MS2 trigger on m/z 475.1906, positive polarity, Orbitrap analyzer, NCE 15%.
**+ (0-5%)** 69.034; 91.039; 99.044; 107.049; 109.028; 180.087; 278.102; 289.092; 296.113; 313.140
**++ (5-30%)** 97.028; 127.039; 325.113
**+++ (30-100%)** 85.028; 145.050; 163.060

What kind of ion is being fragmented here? [M+NH4]+. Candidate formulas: C23H25FN3O4P (+0.2 ppm), C19H22F3N5O5 (-1.2 ppm), C14H25F6N5O3S (-3.2 ppm), C20H27NO11 (-3.6 ppm), C16H22F2N9O3P (+3.6 ppm); 116 CHNOPSFCl formulas within 5 ppm. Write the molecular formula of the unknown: C20H27NO11. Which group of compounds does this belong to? Organic oxygen compounds > Organooxygen compounds > Carbohydrates and carbohydrate conjugates. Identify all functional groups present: alcohol, nitrile, glycoside, benzene ring. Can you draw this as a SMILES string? N#CC(OC1OC(COC2OC(CO)C(O)C(O)C2O)C(O)C(O)C1O)c1ccccc1. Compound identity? amygdalin.
